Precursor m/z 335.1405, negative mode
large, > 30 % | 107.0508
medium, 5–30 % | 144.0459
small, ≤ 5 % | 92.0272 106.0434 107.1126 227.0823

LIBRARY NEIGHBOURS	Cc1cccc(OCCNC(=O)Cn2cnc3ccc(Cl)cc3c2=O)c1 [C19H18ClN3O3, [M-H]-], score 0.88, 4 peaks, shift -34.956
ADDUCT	[M-H]-
FORMULA	C20H20N2O3
FRAGMENTS	227.0823 C13H11N2O2-; 144.0459 C9H6NO-; 107.0508 C7H7O-
SMILES	Cc1cccc(OC(C)CNC(=O)c2cc3ccccc3c(=O)[nH]2)c1
INSTRUMENT	Bruker timsTOF Pro 2
COLLISION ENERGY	40 eV
CCS	188.2
